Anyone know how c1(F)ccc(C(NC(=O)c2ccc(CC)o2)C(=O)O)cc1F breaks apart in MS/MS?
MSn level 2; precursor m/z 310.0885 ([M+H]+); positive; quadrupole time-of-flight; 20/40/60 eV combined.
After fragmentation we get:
**big peaks, > 30 %** 123.045
**mid-size peaks, 5–30 %** 140.071 / 142.047
**small peaks, ≤ 5 %** 108.021 / 115.036 / 264.084
Ion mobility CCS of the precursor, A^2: 168.4
